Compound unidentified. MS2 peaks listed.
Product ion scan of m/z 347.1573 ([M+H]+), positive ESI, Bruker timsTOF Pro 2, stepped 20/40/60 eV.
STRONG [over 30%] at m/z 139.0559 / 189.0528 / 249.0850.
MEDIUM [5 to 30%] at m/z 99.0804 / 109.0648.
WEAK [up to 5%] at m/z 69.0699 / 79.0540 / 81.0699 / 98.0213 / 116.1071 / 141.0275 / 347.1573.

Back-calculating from [M+H]+, 347.1573 - 1.0073 yields a neutral mass of 346.1500 Da.
Of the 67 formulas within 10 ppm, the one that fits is C16H21F3N2O3 (-1.2 ppm, RDBE 6).
Diagnostic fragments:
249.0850 C10H12F3N2O2+, loss of C6H10O
189.0528 C9H8F3O+, loss of C7H14N2O2
141.0275 C3H4F3N2O+, loss of C13H18O2
116.1071 C6H14NO+, loss of C10H8F3NO2
109.0648 C7H9O+, loss of C9H13F3N2O2
99.0804 C6H11O+, loss of C10H11F3N2O2
81.0699 C6H9+, loss of C10H13F3N2O3
Assign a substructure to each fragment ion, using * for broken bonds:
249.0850 *NC(=O)NC(c1ccc(OC)cc1)C(F)(F)F
189.0528 *C(c1ccc(OC)cc1)C(F)(F)F
141.0275 *NC(=O)NC(*)C(F)(F)F
116.1071 *NC1(C)CCOCC1
Match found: C16H21F3N2O3 / COc1ccc(C(NC(=O)NC2(C)CCOCC2)C(F)(F)F)cc1
